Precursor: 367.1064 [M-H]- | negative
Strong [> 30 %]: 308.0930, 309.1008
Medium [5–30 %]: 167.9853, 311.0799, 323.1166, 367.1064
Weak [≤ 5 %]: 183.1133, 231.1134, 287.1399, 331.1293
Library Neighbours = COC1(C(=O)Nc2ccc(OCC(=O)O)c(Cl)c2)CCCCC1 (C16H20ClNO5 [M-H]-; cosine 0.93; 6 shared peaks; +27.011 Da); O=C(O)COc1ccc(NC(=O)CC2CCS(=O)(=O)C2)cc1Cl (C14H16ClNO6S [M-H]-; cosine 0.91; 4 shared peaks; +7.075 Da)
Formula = C17H21ClN2O5
Fragments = 323.1166 C16H20ClN2O3-, 311.0799 C14H16ClN2O4-, 309.1008 C15H18ClN2O3-, 308.0930 C15H17ClN2O3-, 167.9853 C7H3ClNO2-
Neutral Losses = CO2 (carbon dioxide) to 323.1166
Smiles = CCC(=O)N1CCCCC1C(=O)Nc1ccc(OCC(=O)O)c(Cl)c1
Instrument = Orbitrap ID-X
Collision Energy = NCE 20
